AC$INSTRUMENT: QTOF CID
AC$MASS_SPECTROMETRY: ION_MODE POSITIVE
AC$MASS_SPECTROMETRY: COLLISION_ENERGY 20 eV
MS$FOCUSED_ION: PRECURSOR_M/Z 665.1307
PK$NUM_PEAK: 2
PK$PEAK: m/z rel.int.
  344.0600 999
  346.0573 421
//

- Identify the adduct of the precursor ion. [2M+Na]+
- Theoretical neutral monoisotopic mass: 321.0703
- Elemental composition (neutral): C15H16ClN3OS
